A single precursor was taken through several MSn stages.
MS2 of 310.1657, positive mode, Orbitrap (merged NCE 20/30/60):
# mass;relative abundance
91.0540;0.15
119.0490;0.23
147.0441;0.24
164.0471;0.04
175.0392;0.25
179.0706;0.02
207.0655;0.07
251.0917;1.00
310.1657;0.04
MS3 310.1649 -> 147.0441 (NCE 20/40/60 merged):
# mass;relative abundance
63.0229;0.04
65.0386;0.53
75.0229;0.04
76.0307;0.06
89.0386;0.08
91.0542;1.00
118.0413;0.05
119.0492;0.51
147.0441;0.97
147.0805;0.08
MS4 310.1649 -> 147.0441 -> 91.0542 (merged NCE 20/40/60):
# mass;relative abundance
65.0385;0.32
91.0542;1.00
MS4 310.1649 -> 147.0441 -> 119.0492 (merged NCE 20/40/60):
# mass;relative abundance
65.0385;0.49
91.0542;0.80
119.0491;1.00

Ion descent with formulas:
C16H24NO5+ -(C7H17NO3)-> C9H7O2+ -(C2O2)-> C7H7+
C16H24NO5+ -(C7H17NO3)-> C9H7O2+ -(CO)-> C8H7O+
Adduct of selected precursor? [M]+. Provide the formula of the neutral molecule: C16H24NO5+. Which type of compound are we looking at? Hydroxycinnamic acids and derivatives. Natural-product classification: Shikimates and Phenylpropanoids / Phenylpropanoids (C6-C3) / Cinnamic acids and derivatives. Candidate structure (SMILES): COc1cc(C=CC(=O)OCC[N+](C)(C)C)cc(OC)c1O. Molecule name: sinapine iodide. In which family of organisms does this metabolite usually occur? Brassicaceae.
